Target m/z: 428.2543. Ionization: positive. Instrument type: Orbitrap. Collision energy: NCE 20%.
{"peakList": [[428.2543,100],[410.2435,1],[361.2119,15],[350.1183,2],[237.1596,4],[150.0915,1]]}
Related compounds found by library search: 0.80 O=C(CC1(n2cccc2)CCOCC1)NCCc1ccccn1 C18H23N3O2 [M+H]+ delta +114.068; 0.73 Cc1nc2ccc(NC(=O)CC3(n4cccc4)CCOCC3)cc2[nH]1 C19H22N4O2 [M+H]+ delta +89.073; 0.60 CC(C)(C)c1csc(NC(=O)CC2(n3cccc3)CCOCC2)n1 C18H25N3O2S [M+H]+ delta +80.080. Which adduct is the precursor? [M+H]+. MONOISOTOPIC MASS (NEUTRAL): 427.2471. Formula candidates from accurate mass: C24H33N3O4 (-0.2 ppm), C20H37F3NO3P (+1.7 ppm), C19H33F4N3O3 (+2.9 ppm), C27H32F3N (-3.9 ppm); 35 CHNOPSFCl formulas within 5 ppm. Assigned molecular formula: C24H33N3O4. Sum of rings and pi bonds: 10. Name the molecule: EiM08-39186. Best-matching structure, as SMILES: COc1ccccc1OCCN1CCN(C(=O)CC2(n3cccc3)CCOCC2)CC1.
